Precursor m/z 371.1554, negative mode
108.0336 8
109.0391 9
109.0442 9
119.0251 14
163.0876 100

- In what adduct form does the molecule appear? [M-H]-
- Neutral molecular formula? C19H24N4O2S
- Parent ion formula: C19H23N4O2S-
- Compound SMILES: Cc1cscc1NC(=O)N1CCC(Oc2cccnc2N2CCCC2)C1
- Which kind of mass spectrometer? Bruker timsTOF Pro 2
- Energy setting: 60 eV
- Collision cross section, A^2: 187.1
